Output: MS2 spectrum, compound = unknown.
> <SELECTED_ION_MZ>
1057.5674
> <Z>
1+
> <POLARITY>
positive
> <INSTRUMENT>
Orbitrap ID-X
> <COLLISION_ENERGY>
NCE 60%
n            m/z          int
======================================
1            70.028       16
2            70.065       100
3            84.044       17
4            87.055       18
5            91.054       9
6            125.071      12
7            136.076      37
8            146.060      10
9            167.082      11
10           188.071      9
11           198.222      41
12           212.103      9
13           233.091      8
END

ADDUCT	[M+H]+
FORMULA	C49H76N12O14
SMILES	CC(C)CCCCCCCCCC1CC(=O)NC(CC(N)=O)C(=O)NC(Cc2ccc(O)cc2)C(=O)NC(CC(N)=O)C(=O)NC(CCC(N)=O)C(=O)N2CCCC2C(=O)NC(CC(N)=O)C(=O)NC(CO)C(=O)N1
NAME	Iturin A4
REPORTED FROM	Bacillus amyloliquefaciens
